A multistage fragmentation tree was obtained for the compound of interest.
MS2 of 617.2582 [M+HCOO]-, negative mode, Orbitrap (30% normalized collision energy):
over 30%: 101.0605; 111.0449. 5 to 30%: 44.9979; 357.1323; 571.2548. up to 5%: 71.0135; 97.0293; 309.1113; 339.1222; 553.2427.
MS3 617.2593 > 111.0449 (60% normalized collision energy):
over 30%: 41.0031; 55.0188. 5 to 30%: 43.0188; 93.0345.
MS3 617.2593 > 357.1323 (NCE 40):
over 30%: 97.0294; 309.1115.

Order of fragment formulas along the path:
C32H41O12- -(C26H34O10)-> C6H7O2-
C32H41O12- -(C12H20O6)-> C20H21O6-
formula	C31H40O10
class	Triterpenoids
smiles	CCC(C)C(=O)OC1CC(O)C23C4OCC5(C(O)CC2C1(C)C(O)O4)C3C(=O)CC1(C)C(c2ccoc2)CC2OC215
